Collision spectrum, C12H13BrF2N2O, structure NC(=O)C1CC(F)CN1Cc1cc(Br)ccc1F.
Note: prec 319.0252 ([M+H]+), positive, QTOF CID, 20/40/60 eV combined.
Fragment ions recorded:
107.0299:74 108.0376:174 186.9563:999 274.0040:523 319.0252:252
